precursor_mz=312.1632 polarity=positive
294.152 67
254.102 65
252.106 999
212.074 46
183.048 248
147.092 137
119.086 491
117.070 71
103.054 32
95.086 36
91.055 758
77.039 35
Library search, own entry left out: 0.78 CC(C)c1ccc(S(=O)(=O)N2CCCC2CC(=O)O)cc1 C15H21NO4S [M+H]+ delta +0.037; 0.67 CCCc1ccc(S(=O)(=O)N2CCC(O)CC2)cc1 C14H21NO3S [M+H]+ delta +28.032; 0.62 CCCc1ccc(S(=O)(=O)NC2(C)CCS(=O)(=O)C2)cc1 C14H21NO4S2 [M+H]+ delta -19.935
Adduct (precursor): [M+H]+
Which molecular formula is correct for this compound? C16H25NO3S
Compound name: 1-[1-(4-propylbenzenesulfonyl)pyrrolidin-2-yl]propan-2-ol
Propose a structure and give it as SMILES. CCCc1ccc(S(=O)(=O)N2CCCC2CC(C)O)cc1
Which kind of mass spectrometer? Bruker timsTOF Pro 2
Which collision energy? 20/40/60 eV combined
CCS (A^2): 171.0
